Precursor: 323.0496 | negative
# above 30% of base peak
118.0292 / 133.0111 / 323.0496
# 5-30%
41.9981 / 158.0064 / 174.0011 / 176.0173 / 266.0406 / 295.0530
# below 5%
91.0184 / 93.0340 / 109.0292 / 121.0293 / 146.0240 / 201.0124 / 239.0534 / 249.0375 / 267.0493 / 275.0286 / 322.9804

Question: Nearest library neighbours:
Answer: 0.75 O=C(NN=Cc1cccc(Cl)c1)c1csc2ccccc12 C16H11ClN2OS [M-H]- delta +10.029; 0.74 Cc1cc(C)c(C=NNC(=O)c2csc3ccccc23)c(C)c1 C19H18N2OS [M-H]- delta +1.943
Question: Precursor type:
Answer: [M-H]-
Question: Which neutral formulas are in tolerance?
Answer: C17H12N2O3S (0.0 ppm), C15H6F2N6O (-0.7 ppm), C9H16N4O5S2 (+2.1 ppm), C12H12F4N2O2S (+4.1 ppm); 44 CHNOPSFCl formulas within 5 ppm
Question: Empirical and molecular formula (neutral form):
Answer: C17H12N2O3S
Question: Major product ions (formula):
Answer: 295.0530 C16H11N2O2S-; 201.0124 C10H5N2OS-; 176.0173 C9H6NOS-; 174.0011 C9H4NOS-; 158.0064 C9H4NS-; 133.0111 C8H5S-; 118.0292 C7H4NO-; 41.9981 CNO-
Question: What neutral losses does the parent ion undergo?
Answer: CO (carbon monoxide) to 295.0530
Question: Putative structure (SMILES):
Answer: O=C(NN=Cc1ccc2c(c1)OCO2)c1csc2ccccc12
Question: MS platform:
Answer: Orbitrap ID-X
Question: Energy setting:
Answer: stepped or merged NCE 20/30/60
